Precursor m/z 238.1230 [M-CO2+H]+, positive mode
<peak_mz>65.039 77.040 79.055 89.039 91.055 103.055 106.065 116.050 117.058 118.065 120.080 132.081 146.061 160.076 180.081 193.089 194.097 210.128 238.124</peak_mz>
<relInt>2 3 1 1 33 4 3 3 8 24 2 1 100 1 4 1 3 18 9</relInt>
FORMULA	C17H15NO3
DIAGNOSTIC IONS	91.055 = benzyl/tropylium; 77.040 = phenyl
GROUPS	carboxylic acid; amide; benzene ring
NAME	5-{bicyclo[4.2.0]octa-1,3,5-triene-7-amido}-2-methylbenzoic acid
SMILES	Cc1ccc(NC(=O)C2Cc3ccccc32)cc1C(=O)O
INSTRUMENT	Bruker timsTOF Pro 2
COLLISION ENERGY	stepped 20/40/60 eV
CCS	154.0
